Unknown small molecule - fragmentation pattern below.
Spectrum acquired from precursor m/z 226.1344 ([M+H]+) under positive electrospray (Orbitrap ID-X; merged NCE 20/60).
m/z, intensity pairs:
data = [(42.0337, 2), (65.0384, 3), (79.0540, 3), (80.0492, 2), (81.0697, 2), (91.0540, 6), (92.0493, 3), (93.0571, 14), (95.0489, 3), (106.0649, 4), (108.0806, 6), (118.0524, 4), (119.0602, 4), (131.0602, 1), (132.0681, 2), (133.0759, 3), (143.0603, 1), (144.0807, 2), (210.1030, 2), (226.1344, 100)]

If [M+H]+ is correct, the neutral compound is 226.1344 - 1.0073 = 225.1271 Da.
How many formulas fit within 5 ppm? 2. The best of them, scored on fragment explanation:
C14H15N3 +2.3 ppm, 93%
C11H16FN3O -2.7 ppm, 93%
Coverage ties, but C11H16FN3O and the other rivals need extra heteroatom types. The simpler C14H15N3 is right (+2.3 ppm; RDBE 9).
What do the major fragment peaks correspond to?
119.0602 C7H7N2+, loss of C7H9N
118.0524 C7H6N2+, loss of C7H10N
93.0571 C6H7N+, loss of C8H9N2
92.0493 C6H6N+, loss of C8H10N2
79.0540 C6H7+, loss of C8H9N3
Structural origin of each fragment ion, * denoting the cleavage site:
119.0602 *c1cc(C2CC2)nc(*)n1
118.0524 *c1cc(C2CC2)nc(*)n1
93.0571 *Nc1ccccc1
92.0493 *Nc1ccccc1
The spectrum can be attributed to Cyprodinil, C14H15N3, Cc1cc(C2CC2)nc(Nc2ccccc2)n1.
